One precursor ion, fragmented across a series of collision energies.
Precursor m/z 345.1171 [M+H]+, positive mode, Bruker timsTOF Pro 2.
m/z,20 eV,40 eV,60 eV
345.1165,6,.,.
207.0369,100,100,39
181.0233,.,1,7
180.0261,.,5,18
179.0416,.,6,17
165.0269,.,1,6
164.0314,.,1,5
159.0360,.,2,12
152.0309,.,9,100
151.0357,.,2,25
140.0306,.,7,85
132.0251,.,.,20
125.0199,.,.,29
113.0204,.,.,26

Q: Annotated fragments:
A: 207.0369 C10H5F2N2O+, 179.0416 C9H5F2N2+, 113.0204 C6H3F2+
Q: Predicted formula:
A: C17H14F2N4O2
Q: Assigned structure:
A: COc1ncccc1N(C)C(=O)c1cnn(-c2ccc(F)cc2F)c1
